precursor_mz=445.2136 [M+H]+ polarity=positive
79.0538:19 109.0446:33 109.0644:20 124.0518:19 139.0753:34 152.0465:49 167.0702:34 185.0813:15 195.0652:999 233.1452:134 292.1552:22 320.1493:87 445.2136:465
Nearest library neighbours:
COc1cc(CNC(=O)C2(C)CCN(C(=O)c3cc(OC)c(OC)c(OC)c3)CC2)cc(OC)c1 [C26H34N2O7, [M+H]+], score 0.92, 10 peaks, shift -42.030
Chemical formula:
C24H29FN2O5
Are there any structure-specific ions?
109.0446 = fluorobenzyl
Functional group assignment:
amide, methoxy, benzene ring, piperidine, aryl fluoride
Structure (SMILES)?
O(C)c1c(OC)cc(C(=O)N2CCCC(C)(C(=O)NCc3ccc(F)cc3)C2)cc1OC
Instrument:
Orbitrap ID-X
Which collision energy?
merged NCE 20/30/60
